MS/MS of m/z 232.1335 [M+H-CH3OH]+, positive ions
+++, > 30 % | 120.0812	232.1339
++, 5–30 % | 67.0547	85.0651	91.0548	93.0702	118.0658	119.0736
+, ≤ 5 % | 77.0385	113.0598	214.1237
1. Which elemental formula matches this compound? C15H21NO3
2. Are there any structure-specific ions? 91.0548 = benzyl/tropylium, 77.0385 = phenyl
3. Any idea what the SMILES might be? COCc1ccc(CNC(=O)C2CCOCC2)cc1
4. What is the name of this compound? N-{[4-(methoxymethyl)phenyl]methyl}oxane-4-carboxamide
5. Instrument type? Bruker timsTOF Pro 2
6. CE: stepped 20/40/60 eV
7. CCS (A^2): 163.9
